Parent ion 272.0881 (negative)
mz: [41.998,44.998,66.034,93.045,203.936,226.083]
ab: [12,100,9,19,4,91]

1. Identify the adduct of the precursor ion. [M+HCOO]-
2. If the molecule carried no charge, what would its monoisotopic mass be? 227.0906
3. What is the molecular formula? C9H13N3O4
4. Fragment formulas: 226.083 C9H12N3O4-; 93.045 C5H5N2-; 41.998 CNO-
5. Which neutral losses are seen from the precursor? CH2O2 (formic acid from the adduct) to 226.083
6. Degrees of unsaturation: 5
7. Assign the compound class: Pyrimidine nucleosides / Pyrimidine 2-deoxyribonucleosides
8. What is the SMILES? Nc1ccn(C2CC(O)C(CO)O2)c(=O)n1
9. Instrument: Orbitrap ID-X
10. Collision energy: stepped or merged NCE 15/20/60
